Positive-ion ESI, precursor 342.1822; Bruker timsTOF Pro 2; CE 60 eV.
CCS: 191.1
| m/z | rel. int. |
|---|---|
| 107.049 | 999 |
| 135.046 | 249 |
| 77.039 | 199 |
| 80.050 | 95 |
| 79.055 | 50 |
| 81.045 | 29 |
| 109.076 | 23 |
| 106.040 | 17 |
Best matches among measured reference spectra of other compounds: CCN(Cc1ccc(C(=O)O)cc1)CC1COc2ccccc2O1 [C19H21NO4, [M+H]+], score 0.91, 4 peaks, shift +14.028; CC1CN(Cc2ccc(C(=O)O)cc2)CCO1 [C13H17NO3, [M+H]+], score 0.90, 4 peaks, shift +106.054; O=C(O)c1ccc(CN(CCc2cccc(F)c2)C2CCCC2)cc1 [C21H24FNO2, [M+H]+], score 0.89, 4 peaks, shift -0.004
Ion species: [M+H]+
Chemical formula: C19H23N3O3
Telltale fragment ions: 77.039 = phenyl
Detected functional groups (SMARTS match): carboxylic acid; amide; benzene ring; pyrazole
Identify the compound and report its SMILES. O=C(O)c1ccc(CNC(=O)c2cnn(CC(C)C)c2C2CC2)cc1
